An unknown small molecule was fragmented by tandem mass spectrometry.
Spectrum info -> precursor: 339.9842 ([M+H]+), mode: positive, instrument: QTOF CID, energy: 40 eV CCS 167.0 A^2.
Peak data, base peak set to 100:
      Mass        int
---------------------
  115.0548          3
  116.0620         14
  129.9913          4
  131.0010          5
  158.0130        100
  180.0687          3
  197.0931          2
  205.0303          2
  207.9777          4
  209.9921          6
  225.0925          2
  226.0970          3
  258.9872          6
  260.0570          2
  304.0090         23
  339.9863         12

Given [M+H]+, one obtains M = 339.9842 - 1.0073 = 338.9769 Da.
The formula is C13H11BrClN3O (-1.4 ppm, RDBE 9).
My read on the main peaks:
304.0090 C13H11BrN3O+, loss of hydrogen chloride (ClH)
209.9921 C9H9BrN+, loss of C4H3ClN2O
207.9777 C9H7BrN+, loss of C4H5ClN2O
158.0130 C5H5ClN3O+, loss of C8H7Br
131.0010 C4H4ClN2O+, loss of C9H8BrN
129.9913 C4H3ClN2O+, loss of C9H9BrN
116.0620 C9H8+, loss of C4H4BrClN3O
Fragment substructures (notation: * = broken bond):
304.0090 *c1c(N2CCc3cc(Br)ccc3C2)cn[nH]c1=O
209.9921 *N1CCc2cc(Br)ccc2C1
207.9777 *N1CCc2cc(Br)ccc2C1
131.0010 *c1cn[nH]c(=O)c1Cl
These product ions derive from O=c1[nH]ncc(N2CCc3cc(Br)ccc3C2)c1Cl, molecular formula C13H11BrClN3O.
